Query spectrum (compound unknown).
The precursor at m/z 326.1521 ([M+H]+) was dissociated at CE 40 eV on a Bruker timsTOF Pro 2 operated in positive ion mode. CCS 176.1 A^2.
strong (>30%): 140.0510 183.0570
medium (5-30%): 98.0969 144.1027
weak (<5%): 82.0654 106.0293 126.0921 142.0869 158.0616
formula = C15H20FN3O4
groups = carboxylic acid, methoxy, urea, pyridine, piperidine, aryl fluoride
smiles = COc1ccnc(CNC(=O)N2CCC(C)(C(=O)O)CC2)c1F
name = 1-{[(3-fluoro-4-methoxypyridin-2-yl)methyl]carbamoyl}-4-methylpiperidine-4-carboxylic acid
